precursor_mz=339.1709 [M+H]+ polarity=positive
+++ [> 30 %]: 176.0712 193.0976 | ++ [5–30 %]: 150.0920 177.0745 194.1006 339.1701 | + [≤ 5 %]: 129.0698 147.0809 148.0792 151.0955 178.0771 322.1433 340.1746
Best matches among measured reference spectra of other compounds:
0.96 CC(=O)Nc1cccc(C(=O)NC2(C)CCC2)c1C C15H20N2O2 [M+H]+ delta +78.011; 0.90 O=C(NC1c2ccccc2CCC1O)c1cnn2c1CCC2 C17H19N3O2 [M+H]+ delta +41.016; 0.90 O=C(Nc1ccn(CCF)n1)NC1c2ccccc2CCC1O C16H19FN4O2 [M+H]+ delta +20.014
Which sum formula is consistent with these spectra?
C20H22N2O3
Exercise: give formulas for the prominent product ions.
322.1433 C20H20NO3+, 193.0976 C10H13N2O2+, 176.0712 C10H10NO2+, 150.0920 C9H12NO+, 147.0809 C10H11O+
Which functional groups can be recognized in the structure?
amide, alcohol, aniline nitrogen, benzene ring
Give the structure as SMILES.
CN1CCOc2ccc(C(=O)NC3c4ccccc4CCC3O)cc21
Instrument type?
Bruker timsTOF Pro 2
CE:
20 eV
Collision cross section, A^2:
183.2
